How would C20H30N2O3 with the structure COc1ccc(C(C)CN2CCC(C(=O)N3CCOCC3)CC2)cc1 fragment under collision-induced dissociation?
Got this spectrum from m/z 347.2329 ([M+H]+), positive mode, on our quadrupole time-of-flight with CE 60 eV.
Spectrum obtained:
77.038 (6, C6H5+), 78.046 (3, C6H6+), 91.054 (27, C7H7+), 93.070 (3, C7H9+), 109.065 (3, C7H9O+), 121.065 (100, C8H9O+), 134.073 (4, C9H10O+), 149.097 (5, C10H13O+)
CCS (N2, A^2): 181.5
